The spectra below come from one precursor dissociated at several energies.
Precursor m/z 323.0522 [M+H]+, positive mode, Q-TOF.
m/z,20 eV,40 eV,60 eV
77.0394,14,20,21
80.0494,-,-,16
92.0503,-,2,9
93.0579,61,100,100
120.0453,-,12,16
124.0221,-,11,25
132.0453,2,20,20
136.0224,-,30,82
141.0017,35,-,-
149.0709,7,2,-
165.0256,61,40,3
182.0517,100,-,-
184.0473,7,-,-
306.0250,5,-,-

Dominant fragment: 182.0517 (C8H10N2OS+) at low energy, 93.0579 (C6H7N+) at high energy.
FORMULA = C14H14N2O3S2
SMILES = NC(=O)CSc1ccccc1NS(=O)(=O)c1ccccc1
